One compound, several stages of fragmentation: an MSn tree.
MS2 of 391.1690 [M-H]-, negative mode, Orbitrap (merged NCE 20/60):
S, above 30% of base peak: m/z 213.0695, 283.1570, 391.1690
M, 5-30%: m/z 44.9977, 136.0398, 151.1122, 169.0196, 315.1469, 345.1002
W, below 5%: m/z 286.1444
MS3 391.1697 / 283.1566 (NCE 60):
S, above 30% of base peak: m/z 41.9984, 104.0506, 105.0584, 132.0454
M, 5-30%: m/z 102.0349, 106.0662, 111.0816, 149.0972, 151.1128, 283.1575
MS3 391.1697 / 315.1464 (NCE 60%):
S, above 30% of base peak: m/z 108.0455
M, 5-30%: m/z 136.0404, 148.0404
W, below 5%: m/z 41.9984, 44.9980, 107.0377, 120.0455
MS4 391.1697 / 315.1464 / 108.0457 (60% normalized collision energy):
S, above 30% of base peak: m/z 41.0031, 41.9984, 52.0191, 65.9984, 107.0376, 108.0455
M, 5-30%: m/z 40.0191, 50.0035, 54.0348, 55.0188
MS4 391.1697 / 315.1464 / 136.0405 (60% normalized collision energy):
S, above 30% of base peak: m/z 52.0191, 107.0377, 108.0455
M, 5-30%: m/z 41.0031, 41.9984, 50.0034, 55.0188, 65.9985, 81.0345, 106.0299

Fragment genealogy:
C20H27N2O4S-, minus C2H6NO2S gives C18H21NO2-
1. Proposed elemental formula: C20H28N2O4S
2. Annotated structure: C12(C)CCC(C(=O)Nc3cc(S(=O)(=O)N(C)C)ccc3C)(CC1=O)C2(C)C
